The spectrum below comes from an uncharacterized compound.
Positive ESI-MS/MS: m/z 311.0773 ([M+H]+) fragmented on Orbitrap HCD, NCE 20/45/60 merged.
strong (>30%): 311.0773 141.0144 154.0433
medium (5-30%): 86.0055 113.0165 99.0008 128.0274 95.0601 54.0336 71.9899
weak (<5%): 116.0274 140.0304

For [M+H]+ the neutral molecule weighs 311.0773 - 1.0073 = 310.0700.
Accurate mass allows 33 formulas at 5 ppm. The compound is C13H12F2N4OS (+0.1 ppm, 9 rings plus double bonds).
Taking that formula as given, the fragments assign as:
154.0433 C6H8N3S+, loss of C7H5F2NO
141.0144 C7H3F2O+, loss of C6H10N4S
128.0274 C4H6N3S+, loss of C9H7F2NO
116.0274 C3H6N3S+, loss of C10H7F2NO
113.0165 C4H5N2S+, loss of C9H8F2N2O
99.0008 C3H3N2S+, loss of C10H10F2N2O
54.0336 C3H4N+, loss of C10H9F2N3OS
Bond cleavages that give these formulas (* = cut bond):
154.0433 *C1CN(c2nnc(C)s2)C1
141.0144 *C(=O)c1c(F)cccc1F
116.0274 *N(*)c1nnc(C)s1
99.0008 *c1nnc(C)s1
The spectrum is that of 2,6-Difluoro-N-[1-(5-methyl-1,3,4-thiadiazol-2-yl)azetidin-3-yl]benzamide, C13H12F2N4OS, SMILES Cc1nnc(N2CC(NC(=O)c3c(F)cccc3F)C2)s1.
